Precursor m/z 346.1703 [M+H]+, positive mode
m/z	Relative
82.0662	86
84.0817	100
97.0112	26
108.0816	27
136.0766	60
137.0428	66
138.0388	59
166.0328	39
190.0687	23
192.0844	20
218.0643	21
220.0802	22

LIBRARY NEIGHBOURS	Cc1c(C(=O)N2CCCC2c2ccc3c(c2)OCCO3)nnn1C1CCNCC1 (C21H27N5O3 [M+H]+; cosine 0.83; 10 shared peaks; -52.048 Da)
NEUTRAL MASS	345.1623
FORMULA	C17H23N5OS
FRAGMENTS	166.0328 C8H8NOS+; 138.0388 C7H8NS+; 137.0428 C8H9S+; 97.0112 C5H5S+; 84.0817 C5H10N+; 82.0662 C5H8N+
DIAGNOSTIC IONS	84.0817 = tetrahydropyridinium (piperidine type)
SMILES	Cc1c(C(=O)N2CCCC2c2ccsc2)nnn1C1CCNCC1
NAME	4-{5-methyl-4-[2-(thiophen-3-yl)pyrrolidine-1-carbonyl]-1H-1,2,3-triazol-1-yl}piperidine
INSTRUMENT	Bruker timsTOF Pro 2
COLLISION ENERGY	40 eV
CCS	183.3
